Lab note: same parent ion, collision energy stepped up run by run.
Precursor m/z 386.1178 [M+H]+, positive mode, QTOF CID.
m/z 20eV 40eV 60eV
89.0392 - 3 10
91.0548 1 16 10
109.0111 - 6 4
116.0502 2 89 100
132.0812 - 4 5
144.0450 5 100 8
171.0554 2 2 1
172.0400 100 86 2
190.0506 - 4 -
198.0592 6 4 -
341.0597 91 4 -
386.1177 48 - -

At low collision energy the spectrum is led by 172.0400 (C10H6NO2+); at high energy, 116.0502 (C8H6N+) takes over.
1. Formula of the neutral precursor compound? C19H19N3O4S
2. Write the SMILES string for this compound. CN(C)S(=O)(=O)c1ccccc1CNC(=O)c1cc(O)nc2ccccc12
